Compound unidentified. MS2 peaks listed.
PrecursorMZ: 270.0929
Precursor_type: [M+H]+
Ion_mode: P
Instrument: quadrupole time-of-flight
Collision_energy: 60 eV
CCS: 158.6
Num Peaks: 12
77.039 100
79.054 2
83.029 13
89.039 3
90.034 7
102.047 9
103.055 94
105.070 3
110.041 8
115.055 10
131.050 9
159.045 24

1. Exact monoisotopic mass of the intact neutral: 269.0852
2. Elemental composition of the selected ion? C16H13FNO2+
3. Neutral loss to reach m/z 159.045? C6H6FN
4. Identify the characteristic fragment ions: 77.039 = phenyl
5. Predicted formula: C16H12FNO2
6. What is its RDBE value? 11
7. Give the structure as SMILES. Cc1c(C(=O)Nc2ccccc2F)oc2ccccc12
